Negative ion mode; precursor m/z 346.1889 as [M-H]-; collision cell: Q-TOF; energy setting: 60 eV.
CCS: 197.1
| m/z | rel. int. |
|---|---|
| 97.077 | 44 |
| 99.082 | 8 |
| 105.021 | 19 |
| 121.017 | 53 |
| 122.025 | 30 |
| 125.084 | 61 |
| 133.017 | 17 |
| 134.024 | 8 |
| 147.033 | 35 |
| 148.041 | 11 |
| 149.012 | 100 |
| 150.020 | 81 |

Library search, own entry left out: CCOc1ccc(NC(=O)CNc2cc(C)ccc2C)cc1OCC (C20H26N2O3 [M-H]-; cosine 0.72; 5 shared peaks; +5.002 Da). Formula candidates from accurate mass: C17H25N5O3 (+1.3 ppm), C14H29ClF3N3O (+3.0 ppm), C16H29NO7 (+5.1 ppm); 23 CHNOPSFCl formulas within 10 ppm. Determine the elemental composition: C17H25N5O3. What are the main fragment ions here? 148.041 C8H6NO2-; 125.084 C5H9N4-. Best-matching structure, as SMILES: CCOc1ccc(NC(=O)Cn2nnnc2C(C)(C)C)cc1OCC.
